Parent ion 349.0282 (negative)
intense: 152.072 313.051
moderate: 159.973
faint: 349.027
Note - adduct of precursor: [M+Cl]-
Which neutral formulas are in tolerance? C14H16Cl2N2O2 (-0.3 ppm), C8H13F3N6S2 (-2.3 ppm), C12H20ClFO2S2 (+3.4 ppm), C18H12F2OS (+3.5 ppm), C9H16Cl2F4N2O (+3.9 ppm); 42 CHNOPSFCl formulas within 5 ppm
Predicted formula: C14H16Cl2N2O2
Assigned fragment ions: 313.051 C14H15Cl2N2O2-; 159.973 C6H4Cl2N-; 152.072 C8H10NO2-
Anyone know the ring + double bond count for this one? 7
Structure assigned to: Lu AF21934
What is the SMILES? NC(=O)C1CCCCC1C(=O)Nc1ccc(Cl)c(Cl)c1
Which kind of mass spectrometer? Orbitrap ID-X
Collision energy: NCE 15%
